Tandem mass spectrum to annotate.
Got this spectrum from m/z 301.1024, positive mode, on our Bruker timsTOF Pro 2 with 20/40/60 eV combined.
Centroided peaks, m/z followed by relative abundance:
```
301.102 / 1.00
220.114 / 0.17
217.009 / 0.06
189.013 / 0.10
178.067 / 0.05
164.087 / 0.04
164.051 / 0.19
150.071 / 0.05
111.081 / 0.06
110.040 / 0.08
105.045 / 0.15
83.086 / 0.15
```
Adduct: [M+H]+
Neutral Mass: 300.0944
Precursor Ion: C13H18FN2O3S+
Formula: C13H17FN2O3S
Rdbe: 6
Smiles: C=C(C)CC(C)C(=O)Nc1ccc(F)c(S(N)(=O)=O)c1
